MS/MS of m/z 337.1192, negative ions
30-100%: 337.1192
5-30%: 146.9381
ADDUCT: [M-H]-
FORMULA: C19H18N2O4
PRECURSOR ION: C19H17N2O4-
INSTRUMENT: Orbitrap ID-X
COLLISION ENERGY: NCE 20%
